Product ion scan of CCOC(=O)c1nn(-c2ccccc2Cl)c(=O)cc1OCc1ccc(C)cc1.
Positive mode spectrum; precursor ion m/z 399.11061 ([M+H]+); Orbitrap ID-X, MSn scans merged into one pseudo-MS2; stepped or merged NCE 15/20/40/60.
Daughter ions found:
large (above 30% of base peak)	105.06956 [C8H9+] 295.04797 [C13H12ClN2O4+]
medium (5-30%)	51.02288 77.03844 [C6H5+] 79.05401 [C6H7+] 95.04898 103.05403 [C8H7+] 166.00535 221.01124 [C10H6ClN2O2+] 239.02182 [C10H8ClN2O3+] 267.01673 [C11H8ClN2O4+]
small (below 5%)	98.99953 126.01038 126.99437 138.01040 399.11004 [C21H20ClN2O4+]
